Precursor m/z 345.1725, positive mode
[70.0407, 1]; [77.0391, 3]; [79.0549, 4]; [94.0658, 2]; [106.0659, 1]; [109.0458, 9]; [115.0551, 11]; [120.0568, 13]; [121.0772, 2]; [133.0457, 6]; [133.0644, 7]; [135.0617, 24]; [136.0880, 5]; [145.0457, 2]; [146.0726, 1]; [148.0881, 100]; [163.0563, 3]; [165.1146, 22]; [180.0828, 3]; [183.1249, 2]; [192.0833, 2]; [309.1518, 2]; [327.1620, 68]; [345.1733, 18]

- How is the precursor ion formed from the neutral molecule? [M+H]+
- Anyone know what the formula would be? C18H21FN4O2
- Assigned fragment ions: 327.1620 C18H20FN4O+; 135.0617 C9H8F+; 133.0457 C9H6F+; 109.0458 C7H6F+; 77.0391 C6H5+
- Which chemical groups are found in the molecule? amide, alcohol, benzene ring, aryl fluoride
- Structure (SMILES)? O=C(CC=Cc1ccccc1F)NCC1CC(c2nnc[nH]2)CC1O
- MS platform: Bruker timsTOF Pro 2
- CE: 20/40/60 eV combined
- CCS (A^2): 185.7
